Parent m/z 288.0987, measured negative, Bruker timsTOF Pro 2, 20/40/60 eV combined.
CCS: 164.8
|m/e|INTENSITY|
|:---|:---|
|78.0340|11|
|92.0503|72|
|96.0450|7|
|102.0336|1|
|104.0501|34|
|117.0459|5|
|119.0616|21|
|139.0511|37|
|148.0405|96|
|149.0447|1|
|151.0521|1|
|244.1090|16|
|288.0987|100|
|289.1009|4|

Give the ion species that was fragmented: [M-H]-
So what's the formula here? C14H15N3O4
Best-matching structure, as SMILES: c1cc(CC(NC(=O)c2c(C)noc2C)C(=O)O)ccn1
